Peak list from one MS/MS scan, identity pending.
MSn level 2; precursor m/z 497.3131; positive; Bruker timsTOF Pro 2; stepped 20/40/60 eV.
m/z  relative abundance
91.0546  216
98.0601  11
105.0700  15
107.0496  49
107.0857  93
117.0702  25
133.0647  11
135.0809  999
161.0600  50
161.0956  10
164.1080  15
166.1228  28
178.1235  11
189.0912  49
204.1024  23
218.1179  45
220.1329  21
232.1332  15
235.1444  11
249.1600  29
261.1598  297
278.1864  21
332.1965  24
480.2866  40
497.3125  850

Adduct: [2M+H]+
Precursor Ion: C28H41N4O4+
Diagnostic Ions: 91.0546 = benzyl/tropylium
Formula: C14H20N2O2
Groups: amide; secondary amine; benzene ring
Smiles: CCOc1ccccc1CN(C)C(=O)C1CNC1
